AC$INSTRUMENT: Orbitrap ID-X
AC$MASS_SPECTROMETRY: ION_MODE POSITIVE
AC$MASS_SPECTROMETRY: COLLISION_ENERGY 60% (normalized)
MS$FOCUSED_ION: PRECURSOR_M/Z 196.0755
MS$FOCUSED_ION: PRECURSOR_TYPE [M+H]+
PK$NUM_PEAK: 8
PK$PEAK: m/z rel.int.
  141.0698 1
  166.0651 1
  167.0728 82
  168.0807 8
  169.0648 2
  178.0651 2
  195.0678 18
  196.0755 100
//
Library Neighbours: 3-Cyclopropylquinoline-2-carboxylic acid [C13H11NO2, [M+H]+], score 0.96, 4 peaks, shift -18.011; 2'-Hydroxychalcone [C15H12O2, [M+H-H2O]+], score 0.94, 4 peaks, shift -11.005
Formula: C13H9NO
Fragments: 195.0678 C13H9NO+; 168.0807 C12H10N+; 167.0728 C12H9N+
Class: Quinolines and derivatives
Np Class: Alkaloids > Anthranilic acid alkaloids
Name: acridone
Smiles: O=c1c2ccccc2[nH]c2ccccc12
Reported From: Thamnosma montana
